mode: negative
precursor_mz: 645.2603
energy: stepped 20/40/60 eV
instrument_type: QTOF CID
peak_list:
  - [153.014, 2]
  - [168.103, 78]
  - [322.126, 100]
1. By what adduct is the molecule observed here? [2M-H]-
2. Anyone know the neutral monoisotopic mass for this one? 323.1333
3. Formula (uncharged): C17H19F2NO3
4. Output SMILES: O=C(O)C1CC2CCCCC2N1C(=O)Cc1cc(F)ccc1F
5. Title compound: 1-[2-(2,5-difluorophenyl)acetyl]-octahydro-1H-indole-2-carboxylic acid
